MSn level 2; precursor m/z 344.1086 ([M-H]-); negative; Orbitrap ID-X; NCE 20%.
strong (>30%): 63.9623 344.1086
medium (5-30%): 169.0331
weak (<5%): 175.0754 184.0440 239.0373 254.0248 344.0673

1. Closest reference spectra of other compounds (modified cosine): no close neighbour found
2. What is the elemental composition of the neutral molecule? C17H19N3O3S
3. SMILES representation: Cc1cccc(CS(=O)(=O)NCc2ccc(-c3ccnn3C)o2)c1
